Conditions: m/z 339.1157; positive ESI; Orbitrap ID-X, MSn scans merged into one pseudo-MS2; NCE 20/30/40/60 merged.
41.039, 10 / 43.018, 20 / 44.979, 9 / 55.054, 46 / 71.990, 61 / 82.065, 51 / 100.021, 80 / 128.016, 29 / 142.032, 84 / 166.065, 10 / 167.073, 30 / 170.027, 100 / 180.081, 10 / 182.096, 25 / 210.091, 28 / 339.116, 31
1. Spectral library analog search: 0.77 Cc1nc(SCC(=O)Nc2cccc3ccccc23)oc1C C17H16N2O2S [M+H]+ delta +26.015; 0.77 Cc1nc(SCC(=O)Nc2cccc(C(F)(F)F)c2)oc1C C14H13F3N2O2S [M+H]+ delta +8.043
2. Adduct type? [M+H]+
3. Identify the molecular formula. C19H18N2O2S
4. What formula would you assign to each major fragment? 210.091 C14H12NO+, 182.096 C13H12N+, 170.027 C7H8NO2S+, 167.073 C12H9N+, 142.032 C6H8NOS+, 128.016 C5H6NOS+, 100.021 C4H6NS+, 43.018 C2H3O+
5. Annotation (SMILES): Cc1nc(SCC(=O)N(c2ccccc2)c2ccccc2)oc1C
